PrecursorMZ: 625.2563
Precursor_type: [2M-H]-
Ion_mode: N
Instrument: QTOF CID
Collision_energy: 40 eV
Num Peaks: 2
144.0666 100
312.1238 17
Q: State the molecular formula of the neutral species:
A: C18H19NO4
Q: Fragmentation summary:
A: 312.1238 C18H18NO4-; 144.0666 C6H10NO3-
Q: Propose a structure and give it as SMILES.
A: O=C(O)CC1COCCN1C(=O)Cc1ccc2ccccc2c1
Q: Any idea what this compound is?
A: 2-{4-[2-(naphthalen-2-yl)acetyl]morpholin-3-yl}acetic acid
